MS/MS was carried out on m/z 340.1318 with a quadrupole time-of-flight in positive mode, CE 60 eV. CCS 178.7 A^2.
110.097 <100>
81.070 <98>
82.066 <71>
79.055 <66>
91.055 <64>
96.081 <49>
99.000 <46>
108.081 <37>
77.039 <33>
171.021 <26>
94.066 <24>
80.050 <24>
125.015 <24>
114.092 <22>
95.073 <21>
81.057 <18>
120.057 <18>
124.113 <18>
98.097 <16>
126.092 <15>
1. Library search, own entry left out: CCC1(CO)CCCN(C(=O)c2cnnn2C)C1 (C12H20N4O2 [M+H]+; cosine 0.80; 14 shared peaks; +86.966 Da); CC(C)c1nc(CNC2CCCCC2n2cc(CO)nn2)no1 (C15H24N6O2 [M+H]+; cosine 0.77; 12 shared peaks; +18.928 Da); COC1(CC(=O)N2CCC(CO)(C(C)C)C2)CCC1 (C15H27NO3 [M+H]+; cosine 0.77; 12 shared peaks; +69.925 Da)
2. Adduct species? [M+H]+
3. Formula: C17H22ClNO4
4. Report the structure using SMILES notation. CC1(C2CC2)CN(CCOc2ccc(C(=O)O)cc2Cl)CCO1
